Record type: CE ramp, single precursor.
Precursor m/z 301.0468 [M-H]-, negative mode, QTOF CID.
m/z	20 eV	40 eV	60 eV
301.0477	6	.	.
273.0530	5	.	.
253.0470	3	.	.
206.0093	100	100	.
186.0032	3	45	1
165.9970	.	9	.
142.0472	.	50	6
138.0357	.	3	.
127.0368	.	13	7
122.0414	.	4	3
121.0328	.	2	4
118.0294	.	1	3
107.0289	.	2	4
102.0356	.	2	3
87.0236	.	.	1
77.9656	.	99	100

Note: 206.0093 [C7H6F2NO2S-] is the top peak at low CE, replaced by 77.9656 [NO2S-] once the energy is high.
Product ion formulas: 206.0093 C7H6F2NO2S-; 186.0032 C7H5FNO2S-; 127.0368 C7H5F2-; 77.9656 NO2S-
Molecular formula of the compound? C12H12F2N2O3S
Molecular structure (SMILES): Cc1ccc(S(=O)(=O)NCCc2cnoc2)c(F)c1F
Title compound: 2,3-difluoro-4-methyl-N-[2-(1,2-oxazol-4-yl)ethyl]benzene-1-sulfonamide
